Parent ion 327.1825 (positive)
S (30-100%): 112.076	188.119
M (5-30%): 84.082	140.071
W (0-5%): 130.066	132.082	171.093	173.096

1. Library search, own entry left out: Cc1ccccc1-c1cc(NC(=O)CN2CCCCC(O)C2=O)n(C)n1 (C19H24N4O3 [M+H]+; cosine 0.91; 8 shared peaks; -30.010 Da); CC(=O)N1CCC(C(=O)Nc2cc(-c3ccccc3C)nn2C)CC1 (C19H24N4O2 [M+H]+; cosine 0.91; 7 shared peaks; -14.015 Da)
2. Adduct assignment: [M+H]+
3. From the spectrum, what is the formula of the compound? C18H22N4O2
4. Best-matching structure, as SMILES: Cc1ccccc1-c1cc(NC(=O)CN2CCCCC2=O)n(C)n1
5. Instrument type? Bruker timsTOF Pro 2
6. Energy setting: 40 eV
7. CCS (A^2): 183.9
